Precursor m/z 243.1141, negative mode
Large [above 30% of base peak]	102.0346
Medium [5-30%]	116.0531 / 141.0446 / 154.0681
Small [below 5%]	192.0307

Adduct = [M-H]-
Candidate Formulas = C14H16N2O2 (+0.8 ppm), C9H19F3N2S (-3.0 ppm), C9H17ClN6 (+4.3 ppm), C12H21O3P (-6.0 ppm), C9H16F4N2O (+6.1 ppm); 12 CHNOPSFCl formulas within 10 ppm
Formula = C14H16N2O2
Fragments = 154.0681 C11H8N-; 116.0531 C8H6N-; 102.0346 C7H4N-
Smiles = C(NC(=O)C1CCOCC1)c1ccc(C#N)cc1
Instrument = Bruker timsTOF Pro 2
Collision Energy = 60 eV
Ccs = 160.8
